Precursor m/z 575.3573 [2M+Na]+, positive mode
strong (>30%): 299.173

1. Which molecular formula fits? C16H24N2O2
2. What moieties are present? alcohol; urea; benzene ring; pyrrolidine
3. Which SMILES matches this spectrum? C1CC(CCO)CN1C(=O)NCCc1cccc(C)c1
4. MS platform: Bruker timsTOF Pro 2
5. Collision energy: 60 eV
6. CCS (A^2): 235.4
